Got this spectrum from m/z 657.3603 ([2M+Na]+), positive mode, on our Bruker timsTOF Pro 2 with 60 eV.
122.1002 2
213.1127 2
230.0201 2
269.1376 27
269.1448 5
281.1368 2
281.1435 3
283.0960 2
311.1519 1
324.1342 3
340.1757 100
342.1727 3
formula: C16H23N5O2
rdbe: 8
smiles: CC(=O)N1CC(C(=O)N2CCCC2c2ccc(N(C)C)nn2)C1
